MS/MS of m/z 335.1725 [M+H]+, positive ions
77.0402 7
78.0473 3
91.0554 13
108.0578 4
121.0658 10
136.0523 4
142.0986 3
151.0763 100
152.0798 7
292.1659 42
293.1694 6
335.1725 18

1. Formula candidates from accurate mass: C9H19F5N8 (-0.2 ppm), C16H22N4O4 (+3.3 ppm), C14H19FN8O (-4.1 ppm), C18H26ClF3 (-6.9 ppm), C11H20F2N8O2 (-7.5 ppm); 35 CHNOPSFCl formulas within 10 ppm
2. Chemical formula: C16H22N4O4
3. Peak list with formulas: 151.0763 C9H11O2+; 136.0523 C6H6N3O+; 121.0658 C8H9O+; 91.0554 C7H7+; 77.0402 C6H5+
4. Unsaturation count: 8
5. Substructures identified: methoxy; urea; benzene ring; pyrazole
6. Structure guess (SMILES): COCCn1ccc(NC(=O)NCc2cc(OC)cc(OC)c2)n1
7. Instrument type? Bruker timsTOF Pro 2
8. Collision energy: stepped 20/40/60 eV
9. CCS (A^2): 182.1
